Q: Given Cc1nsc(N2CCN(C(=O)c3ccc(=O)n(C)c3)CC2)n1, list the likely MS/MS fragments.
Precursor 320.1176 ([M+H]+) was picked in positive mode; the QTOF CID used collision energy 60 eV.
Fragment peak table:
mass=68.050, height=3 <C4H6N+>; mass=79.018, height=4 <C5H3O+>; mass=80.050, height=13 <C5H6N+>; mass=95.013, height=55; mass=101.018, height=3 <C3H5N2S+>; mass=106.029, height=2 <C6H4NO+>; mass=108.045, height=48 <C6H6NO+>; mass=109.029, height=3; mass=136.040, height=100 <C7H6NO2+>; mass=138.056, height=2 <C7H8NO2+>
Ion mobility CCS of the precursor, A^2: 182.0
